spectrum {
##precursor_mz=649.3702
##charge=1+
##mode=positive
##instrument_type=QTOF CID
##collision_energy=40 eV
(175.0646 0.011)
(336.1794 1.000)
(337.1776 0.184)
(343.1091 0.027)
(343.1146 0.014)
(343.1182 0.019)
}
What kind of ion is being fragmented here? [2M+Na]+. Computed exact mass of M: 313.1903. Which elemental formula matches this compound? C17H23N5O.
